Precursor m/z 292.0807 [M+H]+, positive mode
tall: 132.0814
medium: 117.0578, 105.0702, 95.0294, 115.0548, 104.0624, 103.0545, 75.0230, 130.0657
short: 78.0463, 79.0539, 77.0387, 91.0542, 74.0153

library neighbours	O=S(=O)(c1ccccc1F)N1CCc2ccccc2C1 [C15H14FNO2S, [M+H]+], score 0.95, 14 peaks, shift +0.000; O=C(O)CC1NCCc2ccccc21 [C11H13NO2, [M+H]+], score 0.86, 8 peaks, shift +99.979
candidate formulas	C15H14FNO2S (+1.7 ppm), C7H18FN3O4S2 (+3.9 ppm), C10H15ClFN5S (+4.6 ppm), C9H17Cl2F2N3O (+6.0 ppm), C15H11F2NO3 (+9.4 ppm); 44 CHNOPSFCl formulas within 10 ppm
formula	C15H14FNO2S
smiles	O=S(=O)(c1cccc(F)c1)N1CCc2ccccc2C1
name	2-(3-fluorobenzenesulfonyl)-1,2,3,4-tetrahydroisoquinoline
instrument	Bruker timsTOF Pro 2
collision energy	60 eV
ccs	159.1
